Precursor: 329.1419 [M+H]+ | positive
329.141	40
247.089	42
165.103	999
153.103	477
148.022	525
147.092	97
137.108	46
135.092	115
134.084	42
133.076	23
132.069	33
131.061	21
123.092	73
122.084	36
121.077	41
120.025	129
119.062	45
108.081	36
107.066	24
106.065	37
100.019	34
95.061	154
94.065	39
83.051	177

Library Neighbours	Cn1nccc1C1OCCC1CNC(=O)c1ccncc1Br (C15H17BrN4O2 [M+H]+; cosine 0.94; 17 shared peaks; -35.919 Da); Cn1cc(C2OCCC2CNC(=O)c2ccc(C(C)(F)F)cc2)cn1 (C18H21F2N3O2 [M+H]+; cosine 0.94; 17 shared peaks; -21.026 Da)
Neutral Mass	328.1336
Candidate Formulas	C18H21N2O2P (+1.7 ppm), C17H17FN4O2 (+3.3 ppm), C17H20N4OS (-3.5 ppm), C12H23F2N2O4P (-5.3 ppm), C16H21FO6 (+7.3 ppm); 51 CHNOPSFCl formulas within 10 ppm
Formula	C17H17FN4O2
Precursor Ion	C17H18FN4O2+
Fragments	148.022 C8H3FNO+; 120.025 C7H3FN+; 83.051 C5H7O+
Name	rac-3-cyano-4-fluoro-N-{[(2R,3S)-2-(1-methyl-1H-pyrazol-4-yl)oxolan-3-yl]methyl}benzamide
Smiles	Cn1cc(C2OCCC2CNC(=O)c2ccc(F)c(C#N)c2)cn1
Instrument	Bruker timsTOF Pro 2
Collision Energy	stepped 20/40/60 eV
Ccs	185.9
